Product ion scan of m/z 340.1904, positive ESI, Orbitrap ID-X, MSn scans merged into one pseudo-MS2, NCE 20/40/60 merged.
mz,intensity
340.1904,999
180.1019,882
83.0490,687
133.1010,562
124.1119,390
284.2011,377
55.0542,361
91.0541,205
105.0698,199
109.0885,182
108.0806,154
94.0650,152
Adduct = [M+H]+
Candidate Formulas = C21H25NO3 (-0.9 ppm), C12H27FN5O3P (-1.3 ppm), C16H25F4NO2 (+2.9 ppm), C16H34ClNS2 (+3.0 ppm), C15H31Cl2N3O (-3.8 ppm); 17 CHNOPSFCl formulas within 5 ppm
Formula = C21H25NO3
Class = Quinolines and derivatives / Phenylquinolines
Smiles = Cc1cc(C)c(-c2c(O)c3c(n(C)c2=O)CC(C)(C)CC3=O)c(C)c1
